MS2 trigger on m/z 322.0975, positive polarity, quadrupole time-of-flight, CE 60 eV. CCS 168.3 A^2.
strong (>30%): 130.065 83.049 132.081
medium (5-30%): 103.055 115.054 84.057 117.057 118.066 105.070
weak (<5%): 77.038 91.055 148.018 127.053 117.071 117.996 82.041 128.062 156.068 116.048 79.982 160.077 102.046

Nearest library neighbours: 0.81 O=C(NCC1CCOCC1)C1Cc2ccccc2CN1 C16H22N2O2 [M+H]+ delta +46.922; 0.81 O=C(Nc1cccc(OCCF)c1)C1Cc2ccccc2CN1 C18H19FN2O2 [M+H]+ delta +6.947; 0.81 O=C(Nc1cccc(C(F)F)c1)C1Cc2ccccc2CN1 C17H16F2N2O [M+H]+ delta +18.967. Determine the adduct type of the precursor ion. [M+H]+. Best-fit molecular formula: C13H15N5O3S. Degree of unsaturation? 9. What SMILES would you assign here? Cn1nncc1S(=O)(=O)N1Cc2ccccc2CC1C(N)=O.
